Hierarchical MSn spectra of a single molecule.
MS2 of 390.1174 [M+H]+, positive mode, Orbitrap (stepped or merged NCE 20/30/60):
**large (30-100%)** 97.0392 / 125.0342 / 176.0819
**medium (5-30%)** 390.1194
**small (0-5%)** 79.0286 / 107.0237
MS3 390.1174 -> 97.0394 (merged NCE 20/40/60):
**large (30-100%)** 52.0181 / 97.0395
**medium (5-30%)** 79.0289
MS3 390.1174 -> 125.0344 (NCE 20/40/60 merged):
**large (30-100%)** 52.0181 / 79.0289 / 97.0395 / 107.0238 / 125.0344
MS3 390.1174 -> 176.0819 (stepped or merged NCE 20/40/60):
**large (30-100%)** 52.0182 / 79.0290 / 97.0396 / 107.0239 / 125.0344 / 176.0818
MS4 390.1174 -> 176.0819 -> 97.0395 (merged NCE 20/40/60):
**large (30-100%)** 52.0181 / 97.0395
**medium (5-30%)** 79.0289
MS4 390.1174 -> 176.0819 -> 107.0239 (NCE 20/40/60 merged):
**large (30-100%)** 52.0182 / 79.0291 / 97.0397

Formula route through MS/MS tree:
C18H15F3N5O2+ -(C14H10F3N3O)-> C4H5N2O+
C18H15F3N5O2+ -(C9H5F3N2O)-> C9H10N3O+ -(C5H5N)-> C4H5N2O+
C18H15F3N5O2+ -(C9H5F3N2O)-> C9H10N3O+ -(C4H7N)-> C5H3N2O+
Question: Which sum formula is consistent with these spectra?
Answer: C18H14F3N5O2
Question: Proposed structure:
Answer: c1(-c2noc(C3CCCN3C(=O)c3cnccn3)n2)cccc(C(F)(F)F)c1
Question: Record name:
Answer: 2-(2-{3-[3-(TRIFLUOROMETHYL)PHENYL]-1,2,4-OXADIAZOL-5-YL}PYRROLIDINE-1-CARBONYL)PYRAZINE
